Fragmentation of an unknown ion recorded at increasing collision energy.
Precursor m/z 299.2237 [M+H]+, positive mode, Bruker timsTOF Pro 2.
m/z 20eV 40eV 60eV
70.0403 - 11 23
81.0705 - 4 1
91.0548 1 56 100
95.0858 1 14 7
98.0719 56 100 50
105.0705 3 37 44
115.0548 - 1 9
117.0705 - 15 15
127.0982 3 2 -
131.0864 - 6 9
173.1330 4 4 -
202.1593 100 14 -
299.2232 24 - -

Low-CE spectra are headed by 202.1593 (C14H20N+); high-CE spectra are headed by 91.0548 (C7H7+).
What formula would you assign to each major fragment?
202.1593 C14H20N+, 117.0705 C9H9+, 105.0705 C8H9+, 98.0719 C4H8N3+, 95.0858 C7H11+, 91.0548 C7H7+, 70.0403 C2H4N3+
Formula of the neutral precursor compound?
C18H26N4
Can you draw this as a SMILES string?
n1(CC)cnnc1CNC1CCC(C)(c2ccccc2)CC1
So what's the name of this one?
N-[(4-ethyl-4H-1,2,4-triazol-3-yl)methyl]-4-methyl-4-phenylcyclohexan-1-amine
